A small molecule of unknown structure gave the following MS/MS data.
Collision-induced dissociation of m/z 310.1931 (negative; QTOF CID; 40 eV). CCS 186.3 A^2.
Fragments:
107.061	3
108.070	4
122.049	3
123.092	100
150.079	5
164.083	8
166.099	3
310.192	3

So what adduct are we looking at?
[M-H]-
Formula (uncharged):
C19H25N3O
SMILES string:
Cc1n[nH]c(C(C)C)c1C(=O)NCC1CCCc2ccccc21
Compound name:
3-methyl-5-(propan-2-yl)-N-[(1,2,3,4-tetrahydronaphthalen-1-yl)methyl]-1H-pyrazole-4-carboxamide
